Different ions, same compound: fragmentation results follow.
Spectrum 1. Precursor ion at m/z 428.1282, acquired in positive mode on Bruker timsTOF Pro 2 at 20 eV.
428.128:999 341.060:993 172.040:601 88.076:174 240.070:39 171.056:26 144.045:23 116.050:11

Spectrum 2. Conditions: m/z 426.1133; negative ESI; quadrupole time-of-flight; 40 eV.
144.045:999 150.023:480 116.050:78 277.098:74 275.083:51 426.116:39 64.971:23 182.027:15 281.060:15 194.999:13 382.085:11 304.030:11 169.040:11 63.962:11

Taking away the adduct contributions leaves 427.1209 from 428.1282 as [M+H]+, 427.1206 from 426.1133 as [M-H]-.
Q: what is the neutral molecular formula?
C21H21N3O5S
Which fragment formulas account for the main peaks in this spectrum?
from the [M-H]- precursor, 277.098 C17H13N2O2-; 275.083 C17H11N2O2-; 150.023 C4H8NO3S-; 144.045 C9H6NO-; 116.050 C8H6N-
Enter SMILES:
O=C(NCc1ccccc1S(=O)(=O)N1CCOCC1)c1cc(O)nc2ccccc12
